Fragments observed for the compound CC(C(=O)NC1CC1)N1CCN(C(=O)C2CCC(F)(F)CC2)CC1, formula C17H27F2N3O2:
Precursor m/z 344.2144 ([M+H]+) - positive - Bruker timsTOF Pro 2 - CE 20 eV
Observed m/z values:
# S over 30%
259.1624 [C13H21F2N2O+], 344.2156 [C17H28F2N3O2+]
# M 5 to 30%
113.1081 [C6H13N2+]
# W up to 5%
198.1610 [C10H20N3O+], 239.1561, 324.2089 [C17H27FN3O2+]
Collision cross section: 191.6
